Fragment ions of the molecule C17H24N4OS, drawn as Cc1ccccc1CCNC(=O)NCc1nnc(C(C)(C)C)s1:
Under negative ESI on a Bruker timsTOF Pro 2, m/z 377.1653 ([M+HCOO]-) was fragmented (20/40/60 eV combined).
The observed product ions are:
LARGE [over 30%]: m/z 213.0815,331.1597
MEDIUM [5 to 30%]: m/z 98.0363
SMALL [up to 5%]: m/z 116.0537,189.1036
Ion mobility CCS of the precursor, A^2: 200.0
